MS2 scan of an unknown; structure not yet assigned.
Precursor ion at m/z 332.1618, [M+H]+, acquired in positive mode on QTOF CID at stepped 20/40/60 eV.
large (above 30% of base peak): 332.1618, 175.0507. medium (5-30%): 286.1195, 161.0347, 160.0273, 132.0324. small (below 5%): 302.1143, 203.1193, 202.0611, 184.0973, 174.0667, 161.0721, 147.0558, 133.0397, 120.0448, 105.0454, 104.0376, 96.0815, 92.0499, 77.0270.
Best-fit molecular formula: C17H21N3O4. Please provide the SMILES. COc1cccn2ncc(C(=O)N3CC(C)(C)OC4COCC43)c12.
